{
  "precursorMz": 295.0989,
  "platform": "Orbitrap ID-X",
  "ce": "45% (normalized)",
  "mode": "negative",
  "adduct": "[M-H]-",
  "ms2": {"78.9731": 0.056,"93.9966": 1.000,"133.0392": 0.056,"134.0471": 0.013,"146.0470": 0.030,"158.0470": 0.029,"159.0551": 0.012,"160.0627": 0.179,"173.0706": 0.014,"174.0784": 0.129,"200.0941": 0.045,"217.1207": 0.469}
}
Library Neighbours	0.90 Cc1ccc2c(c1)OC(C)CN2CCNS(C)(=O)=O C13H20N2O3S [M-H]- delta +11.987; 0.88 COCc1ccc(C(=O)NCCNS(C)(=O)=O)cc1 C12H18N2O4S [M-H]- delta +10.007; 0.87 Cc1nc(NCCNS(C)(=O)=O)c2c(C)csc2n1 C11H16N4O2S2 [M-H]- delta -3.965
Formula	C11H16N6O2S
Fragments	217.1207 C10H13N6-; 174.0784 C8H8N5-; 160.0627 C7H6N5-; 93.9966 CH4NO2S-; 78.9731 HNO2S-
Smiles	CC1CN(c2ncnc3nc[nH]c23)CCN1S(C)(=O)=O
Name	6-[(3S)-4-methanesulfonyl-3-methylpiperazin-1-yl]-7H-purine
